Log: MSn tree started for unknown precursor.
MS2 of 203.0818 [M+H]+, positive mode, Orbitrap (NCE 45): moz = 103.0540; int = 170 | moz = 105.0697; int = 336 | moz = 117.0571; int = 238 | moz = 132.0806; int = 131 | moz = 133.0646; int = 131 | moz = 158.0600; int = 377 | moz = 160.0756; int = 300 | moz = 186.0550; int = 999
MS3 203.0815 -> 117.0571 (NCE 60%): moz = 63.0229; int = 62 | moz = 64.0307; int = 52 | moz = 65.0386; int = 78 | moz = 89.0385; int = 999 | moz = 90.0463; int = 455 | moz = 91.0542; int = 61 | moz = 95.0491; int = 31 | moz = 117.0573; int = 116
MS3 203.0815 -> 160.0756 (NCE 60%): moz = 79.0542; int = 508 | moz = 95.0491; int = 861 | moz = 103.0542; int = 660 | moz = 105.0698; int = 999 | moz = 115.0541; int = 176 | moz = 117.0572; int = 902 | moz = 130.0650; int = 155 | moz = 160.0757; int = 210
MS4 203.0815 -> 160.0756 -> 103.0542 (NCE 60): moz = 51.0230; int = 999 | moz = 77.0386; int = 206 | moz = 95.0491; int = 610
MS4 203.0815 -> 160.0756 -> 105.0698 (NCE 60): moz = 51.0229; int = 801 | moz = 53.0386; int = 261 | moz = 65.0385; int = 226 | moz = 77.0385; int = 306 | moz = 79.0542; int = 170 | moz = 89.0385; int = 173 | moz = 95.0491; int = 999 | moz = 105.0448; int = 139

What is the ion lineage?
C11H11N2O2+ -(CHNO)-> C10H10NO+ -(C2H3NO)-> C8H7+
C11H11N2O2+ -(CHNO)-> C10H10NO+ -(C2HNO)-> C8H9+
Formula: C11H10N2O2
Smiles: Cc1cccc(Oc2cnc(=O)[nH]c2)c1
Name: Tolimidone
